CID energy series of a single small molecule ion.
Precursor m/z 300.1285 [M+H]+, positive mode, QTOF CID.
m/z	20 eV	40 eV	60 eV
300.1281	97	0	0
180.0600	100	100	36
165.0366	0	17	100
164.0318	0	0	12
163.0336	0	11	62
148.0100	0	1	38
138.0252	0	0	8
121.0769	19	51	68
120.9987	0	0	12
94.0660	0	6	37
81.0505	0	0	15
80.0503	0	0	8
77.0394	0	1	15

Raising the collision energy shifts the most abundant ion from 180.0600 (C8H10N3S+) to 165.0366 (C7H7N3S+).
Question: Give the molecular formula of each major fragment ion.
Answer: 180.0600 C8H10N3S+; 165.0366 C7H7N3S+; 163.0336 C8H7N2S+; 148.0100 C7H4N2S+; 121.0769 C7H9N2+; 94.0660 C6H8N+
Question: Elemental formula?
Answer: C15H17N5S
Question: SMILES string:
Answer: CCc1cc2c(NC3CCCc4cn[nH]c43)ncnc2s1
